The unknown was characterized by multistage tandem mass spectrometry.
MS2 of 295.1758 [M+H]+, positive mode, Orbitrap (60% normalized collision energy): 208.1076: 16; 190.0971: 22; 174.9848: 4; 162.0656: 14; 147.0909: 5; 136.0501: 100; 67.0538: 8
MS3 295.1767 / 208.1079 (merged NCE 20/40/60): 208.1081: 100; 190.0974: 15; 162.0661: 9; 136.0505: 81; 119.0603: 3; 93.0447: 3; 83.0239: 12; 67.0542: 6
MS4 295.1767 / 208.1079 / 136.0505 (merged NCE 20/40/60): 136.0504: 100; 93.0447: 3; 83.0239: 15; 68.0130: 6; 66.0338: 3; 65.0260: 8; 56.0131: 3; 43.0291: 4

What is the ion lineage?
C14H23N4O3+, minus C4H9NO gives C10H14N3O2+, minus C4H8O gives C6H6N3O+
1. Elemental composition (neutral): C14H22N4O3
2. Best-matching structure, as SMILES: Cn1nc(C2CCCOC2)cc1NC(=O)N1CCCCO1
